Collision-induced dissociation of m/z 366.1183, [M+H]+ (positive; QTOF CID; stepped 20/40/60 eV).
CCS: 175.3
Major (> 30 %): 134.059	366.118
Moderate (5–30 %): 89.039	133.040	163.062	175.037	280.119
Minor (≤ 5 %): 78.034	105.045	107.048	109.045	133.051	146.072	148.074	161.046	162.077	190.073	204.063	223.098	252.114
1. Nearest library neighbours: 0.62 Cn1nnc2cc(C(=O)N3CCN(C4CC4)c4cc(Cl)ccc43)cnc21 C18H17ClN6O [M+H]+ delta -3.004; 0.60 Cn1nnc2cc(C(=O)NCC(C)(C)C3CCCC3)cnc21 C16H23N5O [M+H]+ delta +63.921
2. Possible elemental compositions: C16H14F3N5O2 (+2.9 ppm), C21H17ClFN3 (+4.2 ppm), C11H12F5N9 (-7.0 ppm), C11H23ClF2N3O4P (+7.5 ppm); 102 CHNOPSFCl formulas within 10 ppm
3. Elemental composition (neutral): C16H14F3N5O2
4. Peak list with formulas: 175.037 C8H6F3O+; 134.059 C8H8NO+; 89.039 C7H5+
5. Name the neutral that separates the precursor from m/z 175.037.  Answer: C8H9N5O
6. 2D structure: CN(Cc1ccc(OC(F)(F)F)cc1)C(=O)c1cnc2c(c1)nnn2C
